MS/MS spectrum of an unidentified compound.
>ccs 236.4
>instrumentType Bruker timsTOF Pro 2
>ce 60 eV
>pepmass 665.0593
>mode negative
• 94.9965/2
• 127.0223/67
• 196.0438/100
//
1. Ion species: [2M-H]-
2. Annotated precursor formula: C24H29N2O12S4-
3. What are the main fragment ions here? 196.0438 C9H10NO2S-; 127.0223 C6H7OS-
4. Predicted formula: C12H15NO6S2
5. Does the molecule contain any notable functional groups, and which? carboxylic acid, amide, sulfone, methoxy, thiophene
6. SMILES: COCc1csc(C(=O)N2CCS(=O)(=O)CC2C(=O)O)c1
